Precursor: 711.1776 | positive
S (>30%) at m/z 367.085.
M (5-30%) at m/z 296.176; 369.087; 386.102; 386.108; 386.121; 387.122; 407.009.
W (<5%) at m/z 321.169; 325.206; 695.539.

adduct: [2M+Na]+
neutral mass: 344.0943
formula: C16H16N4O3S
instrument: Bruker timsTOF Pro 2
collision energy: 20/40/60 eV combined
ccs: 260.4
